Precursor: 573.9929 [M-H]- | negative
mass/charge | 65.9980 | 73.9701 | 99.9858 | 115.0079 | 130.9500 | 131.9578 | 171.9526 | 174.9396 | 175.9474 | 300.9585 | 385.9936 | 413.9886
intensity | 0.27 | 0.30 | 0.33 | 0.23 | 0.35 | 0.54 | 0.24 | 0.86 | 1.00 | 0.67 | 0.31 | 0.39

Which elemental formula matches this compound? C17H17N7O8S4. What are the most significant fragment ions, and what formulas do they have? 175.9474 C4H2NO3S2-; 131.9578 C3H2NOS2-; 130.9500 C3HNOS2-. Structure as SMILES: COC1(NC(=O)C2SC(=C(C(N)=O)C(=O)O)S2)C(=O)N2C(C(=O)O)=C(CSc3nnnn3C)CSC21. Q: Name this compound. cefotetan. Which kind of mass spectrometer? Orbitrap ID-X. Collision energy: merged NCE 15/20/60.
